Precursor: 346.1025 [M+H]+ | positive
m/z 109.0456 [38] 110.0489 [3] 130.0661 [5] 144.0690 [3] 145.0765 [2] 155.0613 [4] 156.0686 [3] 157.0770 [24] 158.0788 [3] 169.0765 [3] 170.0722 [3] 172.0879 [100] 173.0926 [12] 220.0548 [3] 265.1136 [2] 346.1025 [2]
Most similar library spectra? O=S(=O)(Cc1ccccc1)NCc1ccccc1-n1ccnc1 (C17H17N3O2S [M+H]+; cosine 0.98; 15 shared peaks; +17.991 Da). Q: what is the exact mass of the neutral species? 345.0947. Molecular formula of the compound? C17H16FN3O2S. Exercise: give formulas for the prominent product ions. 109.0456 C7H6F+. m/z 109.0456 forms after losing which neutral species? C10H11N3O2S. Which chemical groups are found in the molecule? sulfonamide; benzene ring; imidazole; aryl fluoride. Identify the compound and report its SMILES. O=S(=O)(Cc1ccccc1F)NCc1ccccc1-n1ccnc1. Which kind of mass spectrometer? Bruker timsTOF Pro 2. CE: 40 eV. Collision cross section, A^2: 173.3.
